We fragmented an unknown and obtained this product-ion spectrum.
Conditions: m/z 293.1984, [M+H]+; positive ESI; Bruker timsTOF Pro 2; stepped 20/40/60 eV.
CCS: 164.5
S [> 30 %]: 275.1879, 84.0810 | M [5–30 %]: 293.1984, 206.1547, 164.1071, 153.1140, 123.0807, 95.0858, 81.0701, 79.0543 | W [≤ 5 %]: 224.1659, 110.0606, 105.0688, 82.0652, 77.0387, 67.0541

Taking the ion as [M+H]+, the neutral mass is 293.1984 - 1.0073 = 292.1911 Da.
The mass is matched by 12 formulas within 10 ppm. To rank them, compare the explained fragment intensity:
C15H24N4O2 +4.1 ppm, 100%
C8H21FN10O +9.4 ppm, 98%
C12H25FN4O3 +0.2 ppm, 81%
C12H28N4O2S -7.4 ppm, 80%
Parsimony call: C15H24N4O2 (+4.1 ppm, RDBE 6) beats C8H21FN10O, which covers the fragments equally but needs more heteroatom kinds.
Assign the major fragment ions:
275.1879 C15H23N4O+, loss of water (H2O)
206.1547 C13H20NO+, loss of C2H5N3O
153.1140 C7H13N4+, loss of C8H12O2
123.0807 C8H11O+, loss of C7H14N4O
95.0858 C7H11+, loss of C8H14N4O2
84.0810 C5H10N+, loss of C10H15N3O2; tetrahydropyridinium (piperidine type)
81.0701 C6H9+, loss of C9H16N4O2
Annotation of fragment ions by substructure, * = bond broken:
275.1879 *C1CCCCC1CC(=O)N1CCCC(n2ccnn2)C1
206.1547 *C1CCCN(C(=O)CC2CCCCC2*)C1
153.1140 *N1CCCC(n2ccnn2)C1
123.0807 *C(=O)CC1CCCCC1*
Verdict: 2-[(1S,2R)-2-hydroxycyclohexyl]-1-[3-(1H-1,2,3-triazol-1-yl)piperidin-1-yl]ethan-1-one, formula C15H24N4O2, SMILES O=C(CC1CCCCC1O)N1CCCC(n2ccnn2)C1.
